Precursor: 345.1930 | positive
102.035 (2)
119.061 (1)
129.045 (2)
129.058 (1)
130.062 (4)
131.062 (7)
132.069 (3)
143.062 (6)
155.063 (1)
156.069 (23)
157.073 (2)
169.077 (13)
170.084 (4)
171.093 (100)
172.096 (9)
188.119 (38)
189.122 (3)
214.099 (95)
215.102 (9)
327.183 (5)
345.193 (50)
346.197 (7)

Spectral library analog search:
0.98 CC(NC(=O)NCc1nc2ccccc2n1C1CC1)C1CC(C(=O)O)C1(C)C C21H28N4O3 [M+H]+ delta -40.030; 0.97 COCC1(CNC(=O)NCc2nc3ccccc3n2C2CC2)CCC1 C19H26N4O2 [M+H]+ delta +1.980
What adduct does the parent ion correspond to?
[M+H]+
State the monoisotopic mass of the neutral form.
344.1848
Anyone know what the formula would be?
C18H24N4O3
Determine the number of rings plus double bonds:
9
What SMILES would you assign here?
O=C(NCc1nc2ccccc2n1C1CC1)NCC1(O)CCOCC1
MS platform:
Bruker timsTOF Pro 2
Which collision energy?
20/40/60 eV combined
Collision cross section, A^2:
187.3
